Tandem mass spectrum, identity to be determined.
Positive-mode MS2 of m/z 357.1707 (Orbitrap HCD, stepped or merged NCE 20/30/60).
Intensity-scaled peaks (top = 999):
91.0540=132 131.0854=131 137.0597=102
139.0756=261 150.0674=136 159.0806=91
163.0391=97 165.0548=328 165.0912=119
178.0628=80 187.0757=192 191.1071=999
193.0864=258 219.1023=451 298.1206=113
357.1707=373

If [M+H]+ is correct, the neutral compound is 357.1707 - 1.0073 = 356.1634 Da.
Accurate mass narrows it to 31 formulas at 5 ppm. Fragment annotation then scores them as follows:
C14H24N6O3S +1.0 ppm, 100%
C21H24O5 +2.9 ppm, 100%
C9H25ClN10OS +3.4 ppm, 92%
C19H26F2O2S +3.6 ppm, 100%
Parsimony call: C21H24O5 (+2.9 ppm, RDBE 10) beats C14H24N6O3S, which covers the fragments equally but needs more heteroatom kinds.
Which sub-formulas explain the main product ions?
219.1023 C13H15O3+, loss of C8H10O2
193.0864 C11H13O3+, loss of C10H12O2
191.1071 C12H15O2+, loss of C9H10O3
187.0757 C12H11O2+, loss of C9H14O3
165.0548 C9H9O3+, loss of C12H16O2
150.0674 C9H10O2+, loss of C12H15O3
139.0756 C8H11O2+, loss of C13H14O3
Substructure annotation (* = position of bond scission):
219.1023 *C(=O)C(C)c1cc(CC=C)cc(OC)c1O
193.0864 *C(C)C(=O)c1ccc(OC)c(OC)c1
191.1071 *C(C)c1cc(CC=C)cc(OC)c1O
187.0757 *C(=O)C(C)c1cc(CC=C)cc(*)c1O
The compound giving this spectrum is Carinatone, C21H24O5, SMILES C=CCc1cc(OC)c(O)c(C(C)C(=O)c2ccc(OC)c(OC)c2)c1.
A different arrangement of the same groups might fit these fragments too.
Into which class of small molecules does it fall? Phenylpropanoids and polyketides > Stilbenes
